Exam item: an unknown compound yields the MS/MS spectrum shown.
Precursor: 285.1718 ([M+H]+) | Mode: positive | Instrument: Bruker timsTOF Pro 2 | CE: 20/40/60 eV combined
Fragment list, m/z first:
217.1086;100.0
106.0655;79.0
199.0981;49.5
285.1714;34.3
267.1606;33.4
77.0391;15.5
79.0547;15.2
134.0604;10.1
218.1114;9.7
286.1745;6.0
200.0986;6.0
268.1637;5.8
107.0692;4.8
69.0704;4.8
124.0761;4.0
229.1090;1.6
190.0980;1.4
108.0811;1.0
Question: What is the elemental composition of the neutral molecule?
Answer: C16H20N4O
Question: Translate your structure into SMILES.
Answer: CCc1ccnc(C(=O)Nc2cnn(C(C)C3CC3)c2)c1
